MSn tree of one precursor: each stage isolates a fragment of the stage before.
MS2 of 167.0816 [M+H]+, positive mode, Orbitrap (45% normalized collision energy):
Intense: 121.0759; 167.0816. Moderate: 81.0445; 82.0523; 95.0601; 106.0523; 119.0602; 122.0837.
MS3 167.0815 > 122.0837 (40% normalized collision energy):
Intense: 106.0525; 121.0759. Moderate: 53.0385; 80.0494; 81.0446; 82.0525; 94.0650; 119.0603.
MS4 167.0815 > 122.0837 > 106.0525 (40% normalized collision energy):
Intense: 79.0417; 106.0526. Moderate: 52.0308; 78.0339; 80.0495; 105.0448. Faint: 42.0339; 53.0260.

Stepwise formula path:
C8H11N2O2+ -(CHO2)-> C7H10N2+ -(CH4)-> C6H6N2+
Formula	C8H10N2O2
Smiles	O=C(O)C1CCn2ccnc2C1
